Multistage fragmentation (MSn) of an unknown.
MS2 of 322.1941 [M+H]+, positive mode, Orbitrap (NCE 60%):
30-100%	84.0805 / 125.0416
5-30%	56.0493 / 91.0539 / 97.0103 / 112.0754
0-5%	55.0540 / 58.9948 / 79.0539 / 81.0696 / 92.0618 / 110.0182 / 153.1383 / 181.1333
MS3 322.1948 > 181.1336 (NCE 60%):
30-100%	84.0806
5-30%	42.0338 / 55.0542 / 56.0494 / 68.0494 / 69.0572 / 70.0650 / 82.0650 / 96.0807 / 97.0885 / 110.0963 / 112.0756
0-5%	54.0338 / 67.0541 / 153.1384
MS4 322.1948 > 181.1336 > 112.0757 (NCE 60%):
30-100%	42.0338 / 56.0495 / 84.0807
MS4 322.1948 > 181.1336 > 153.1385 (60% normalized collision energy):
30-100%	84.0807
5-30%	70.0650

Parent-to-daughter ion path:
C17H28N3OS+ -(C7H11NS)-> C10H17N2O+ -(C4H7N)-> C6H10NO+
C17H28N3OS+ -(C7H11NS)-> C10H17N2O+ -(CO)-> C9H17N2+
Formula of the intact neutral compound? C17H27N3OS
Tentative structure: CCc1ccc(CNC(=O)N2CCCC(N3CCCC3)C2)s1
